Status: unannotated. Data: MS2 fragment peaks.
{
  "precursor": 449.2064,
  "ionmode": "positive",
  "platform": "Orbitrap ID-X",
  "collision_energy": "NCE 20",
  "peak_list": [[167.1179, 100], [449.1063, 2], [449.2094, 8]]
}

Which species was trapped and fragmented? [M+H]+
Chemical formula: C26H28N2O5
In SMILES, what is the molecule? Cc1cc(C)cc(Oc2coc3cc(OCC(O)Cn4nc(C)c(C)c4C)ccc3c2=O)c1
